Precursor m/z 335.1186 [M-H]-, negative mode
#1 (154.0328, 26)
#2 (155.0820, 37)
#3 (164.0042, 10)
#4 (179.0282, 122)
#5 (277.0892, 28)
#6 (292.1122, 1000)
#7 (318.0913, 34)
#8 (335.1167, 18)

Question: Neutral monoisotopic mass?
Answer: 336.1256
Question: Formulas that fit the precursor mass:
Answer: C15H20N4O3S (+0.8 ppm), C12H21FN4O4S (-2.6 ppm), C10H18ClFN8O2 (+10.0 ppm); 65 CHNOPSFCl formulas within 10 ppm
Question: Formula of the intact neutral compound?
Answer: C15H20N4O3S
Question: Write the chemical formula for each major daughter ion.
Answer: 318.0913 C15H16N3O3S-; 292.1122 C14H18N3O2S-; 179.0282 C8H7N2OS-; 155.0820 C7H11N2O2-
Question: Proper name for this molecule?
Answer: 2-(carbamoylamino)-N-(4-methoxy-1,3-benzothiazol-2-yl)hexanamide
Question: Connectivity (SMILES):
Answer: CCCCC(NC(N)=O)C(=O)Nc1nc2c(OC)cccc2s1
Question: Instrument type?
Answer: Bruker timsTOF Pro 2
Question: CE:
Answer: 20 eV
Question: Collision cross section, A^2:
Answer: 184.7
